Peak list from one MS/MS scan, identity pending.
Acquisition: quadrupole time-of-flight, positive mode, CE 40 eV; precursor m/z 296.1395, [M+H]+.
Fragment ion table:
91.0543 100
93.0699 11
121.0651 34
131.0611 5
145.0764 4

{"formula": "C17H17N3O2", "smiles": "COc1ccccc1CNC(=O)Cn1ncc2ccccc21"}
